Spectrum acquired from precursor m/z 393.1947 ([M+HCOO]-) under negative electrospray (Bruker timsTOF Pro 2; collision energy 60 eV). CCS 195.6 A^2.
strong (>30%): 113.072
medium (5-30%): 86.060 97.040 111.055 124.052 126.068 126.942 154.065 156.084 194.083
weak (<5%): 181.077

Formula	C18H25FN4O2
Smiles	Cc1ccc2c(CCNC(=O)NC(C)C(=O)NCCF)cn(C)c2c1
